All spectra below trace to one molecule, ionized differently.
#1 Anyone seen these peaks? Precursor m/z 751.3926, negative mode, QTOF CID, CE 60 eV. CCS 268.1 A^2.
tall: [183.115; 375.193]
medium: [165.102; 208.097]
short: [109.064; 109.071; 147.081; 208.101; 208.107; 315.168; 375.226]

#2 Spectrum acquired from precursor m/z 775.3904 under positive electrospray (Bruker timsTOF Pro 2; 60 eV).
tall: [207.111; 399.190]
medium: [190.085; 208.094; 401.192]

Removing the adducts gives 376.1999 from 751.3926 as [2M-H]-, 376.2006 from 775.3904 as [2M+Na]+.
{"formula": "C20H28N2O5", "fragments": "from the [2M+Na]+ precursor, 399.190 C20H28N2NaO5+, 208.094 C9H15NNaO3+, 207.111 C9H16N2NaO2+, 190.085 C9H13NNaO2+", "smiles": "COc1cccc(C(C)(CC(=O)O)NC(=O)CN2CCCCCCC2=O)c1", "name": "3-(3-methoxyphenyl)-3-[2-(2-oxoazocan-1-yl)acetamido]butanoic acid"}
